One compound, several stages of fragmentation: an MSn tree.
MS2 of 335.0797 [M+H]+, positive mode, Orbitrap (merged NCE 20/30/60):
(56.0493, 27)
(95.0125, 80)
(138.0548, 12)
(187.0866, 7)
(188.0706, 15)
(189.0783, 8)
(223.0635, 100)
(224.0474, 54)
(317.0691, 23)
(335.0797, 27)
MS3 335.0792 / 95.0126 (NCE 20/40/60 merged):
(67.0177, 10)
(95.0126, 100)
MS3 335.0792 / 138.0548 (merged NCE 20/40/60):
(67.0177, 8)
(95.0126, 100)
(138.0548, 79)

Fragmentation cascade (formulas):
C16H16ClN2O4+, minus C11H13ClN2O2 gives C5H3O2+
C16H16ClN2O4+, minus C9H8ClNO2 gives C7H8NO2+
Question: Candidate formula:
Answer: C16H15ClN2O4
Question: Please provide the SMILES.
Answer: O=C(NCCN1Cc2cc(Cl)ccc2OCC1=O)c1ccoc1
